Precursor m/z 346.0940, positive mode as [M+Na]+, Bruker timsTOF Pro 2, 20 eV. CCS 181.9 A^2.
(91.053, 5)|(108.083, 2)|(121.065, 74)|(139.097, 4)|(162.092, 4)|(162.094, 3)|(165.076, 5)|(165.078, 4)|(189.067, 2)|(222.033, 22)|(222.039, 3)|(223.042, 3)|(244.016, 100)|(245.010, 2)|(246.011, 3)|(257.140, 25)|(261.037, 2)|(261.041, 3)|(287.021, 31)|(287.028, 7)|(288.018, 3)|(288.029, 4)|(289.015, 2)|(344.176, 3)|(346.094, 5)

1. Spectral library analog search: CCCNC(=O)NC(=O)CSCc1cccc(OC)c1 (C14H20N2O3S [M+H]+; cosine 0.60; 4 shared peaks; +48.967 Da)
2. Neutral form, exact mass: 323.1052
3. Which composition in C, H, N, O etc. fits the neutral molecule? C13H17N5O3S
4. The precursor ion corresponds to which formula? C13H17N5NaO3S+
5. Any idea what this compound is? 1-(2-{[5-(furan-2-yl)-4-methyl-4H-1,2,4-triazol-3-yl]sulfanyl}acetyl)-3-(propan-2-yl)urea
6. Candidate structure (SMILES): n1nc(-c2ccco2)n(C)c1SCC(=O)NC(=O)NC(C)C
